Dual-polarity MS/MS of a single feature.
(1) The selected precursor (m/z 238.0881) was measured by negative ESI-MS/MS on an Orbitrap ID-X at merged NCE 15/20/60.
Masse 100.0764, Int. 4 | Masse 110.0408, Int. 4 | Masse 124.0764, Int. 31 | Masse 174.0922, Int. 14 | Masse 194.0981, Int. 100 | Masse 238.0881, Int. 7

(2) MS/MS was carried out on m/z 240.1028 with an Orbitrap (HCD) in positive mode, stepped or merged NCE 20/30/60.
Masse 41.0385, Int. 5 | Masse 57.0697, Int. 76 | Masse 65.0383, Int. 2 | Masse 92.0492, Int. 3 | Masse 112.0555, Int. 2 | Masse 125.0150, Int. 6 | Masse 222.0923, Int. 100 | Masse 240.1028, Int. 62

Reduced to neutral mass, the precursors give 239.0954 from 238.0881 as [M-H]-, 239.0955 from 240.1028 as [M+H]+.
MolecularFormula: C12H14FNO3. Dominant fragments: from the [M-H]- precursor, 194.0981 C11H13FNO-, 174.0922 C11H12NO-, 110.0408 C6H5FN-, 100.0764 C5H10NO-. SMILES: CC(C)(C)C(=O)Nc1ccc(F)c(C(=O)O)c1. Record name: 5-(2,2-dimethylpropanamido)-2-fluorobenzoic acid.
